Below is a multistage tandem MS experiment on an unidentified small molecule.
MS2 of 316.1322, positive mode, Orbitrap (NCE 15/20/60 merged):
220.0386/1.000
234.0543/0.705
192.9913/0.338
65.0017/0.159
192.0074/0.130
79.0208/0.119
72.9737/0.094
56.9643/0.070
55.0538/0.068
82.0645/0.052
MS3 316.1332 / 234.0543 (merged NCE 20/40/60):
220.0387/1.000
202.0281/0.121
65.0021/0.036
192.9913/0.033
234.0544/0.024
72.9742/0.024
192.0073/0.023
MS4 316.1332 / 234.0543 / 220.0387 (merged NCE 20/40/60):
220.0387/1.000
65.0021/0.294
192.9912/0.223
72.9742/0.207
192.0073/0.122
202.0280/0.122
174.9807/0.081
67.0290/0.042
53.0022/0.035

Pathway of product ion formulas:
C13H22N3O4S+, minus C6H10 gives C7H12N3O4S+, minus CH2 gives C6H10N3O4S+
Adduct: [M+H]+
Elemental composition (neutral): C13H21N3O4S
Translate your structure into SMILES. CCN(C1CCCCC1)S(=O)(=O)c1cc(C(=O)OC)n[nH]1
